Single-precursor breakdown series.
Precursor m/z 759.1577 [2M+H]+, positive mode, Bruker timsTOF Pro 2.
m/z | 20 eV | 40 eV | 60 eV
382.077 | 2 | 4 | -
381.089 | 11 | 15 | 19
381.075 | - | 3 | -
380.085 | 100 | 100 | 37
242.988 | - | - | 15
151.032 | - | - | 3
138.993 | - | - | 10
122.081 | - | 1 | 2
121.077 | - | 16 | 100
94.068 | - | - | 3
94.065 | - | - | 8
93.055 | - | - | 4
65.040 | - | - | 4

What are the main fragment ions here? 121.077 C7H9N2+
So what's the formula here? C17H18ClN3O3S
Structure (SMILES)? O=C(NC1CCc2[nH]ncc2C1)C1(S(=O)(=O)c2ccc(Cl)cc2)CC1
